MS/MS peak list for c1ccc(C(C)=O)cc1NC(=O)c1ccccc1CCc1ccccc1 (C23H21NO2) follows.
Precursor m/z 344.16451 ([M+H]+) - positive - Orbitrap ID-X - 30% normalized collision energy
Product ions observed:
1) 103.05391 [0.189] "C8H7+"
2) 105.06952 [0.160] "C8H9+"
3) 131.04887 [0.998] "C9H7O+"
4) 162.05478 [0.137] "C9H8NO2+"
5) 209.09615 [1.000] "C15H13O+"
6) 266.11771 [0.105] "C17H16NO2+"
7) 344.16521 [0.089] "C23H22NO2+"
